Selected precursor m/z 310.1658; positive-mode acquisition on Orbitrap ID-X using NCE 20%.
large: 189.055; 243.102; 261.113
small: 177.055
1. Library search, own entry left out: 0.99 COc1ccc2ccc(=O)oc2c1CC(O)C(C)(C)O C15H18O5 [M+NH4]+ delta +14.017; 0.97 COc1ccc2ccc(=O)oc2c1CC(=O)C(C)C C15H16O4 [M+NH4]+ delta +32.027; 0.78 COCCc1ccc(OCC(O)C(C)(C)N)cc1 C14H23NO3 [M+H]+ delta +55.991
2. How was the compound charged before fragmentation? [M+NH4]+
3. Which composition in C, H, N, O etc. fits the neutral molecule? C16H20O5
4. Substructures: alcohol; methoxy; benzene ring
5. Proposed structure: COc1ccc2ccc(=O)oc2c1CC(O)C(C)(C)OC
6. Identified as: 8-(2-hydroxy-3-methoxy-3-methylbutyl)-7-methoxychromen-2-one
7. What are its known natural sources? Murraya paniculata
